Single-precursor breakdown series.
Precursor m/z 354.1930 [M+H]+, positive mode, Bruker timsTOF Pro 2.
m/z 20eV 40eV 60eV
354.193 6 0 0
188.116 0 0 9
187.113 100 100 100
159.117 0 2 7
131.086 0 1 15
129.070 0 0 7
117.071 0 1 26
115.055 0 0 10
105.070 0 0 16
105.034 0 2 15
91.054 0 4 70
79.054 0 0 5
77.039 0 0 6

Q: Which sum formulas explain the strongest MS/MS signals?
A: 187.113 C13H15O+; 131.086 C10H11+; 117.071 C9H9+; 105.070 C8H9+; 105.034 C7H5O+; 91.054 C7H7+
Q: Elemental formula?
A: C19H23N5O2
Q: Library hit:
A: 1-[1-(4-cyclohexylbenzoyl)azetidin-3-yl]-1H-1,2,3-triazole-4-carboxamide
Q: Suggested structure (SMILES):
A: NC(=O)c1cn(C2CN(C(=O)c3ccc(C4CCCCC4)cc3)C2)nn1
